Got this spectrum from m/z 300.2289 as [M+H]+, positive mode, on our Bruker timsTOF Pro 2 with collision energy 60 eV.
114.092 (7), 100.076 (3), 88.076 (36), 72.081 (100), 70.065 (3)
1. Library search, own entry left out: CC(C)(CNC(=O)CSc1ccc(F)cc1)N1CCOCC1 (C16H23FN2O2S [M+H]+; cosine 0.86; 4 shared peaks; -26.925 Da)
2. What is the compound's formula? C15H29N3O3
3. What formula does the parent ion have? C15H30N3O3+
4. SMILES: CC(=O)NC(C(=O)NCC(C)(C)N1CCOCC1)C(C)C
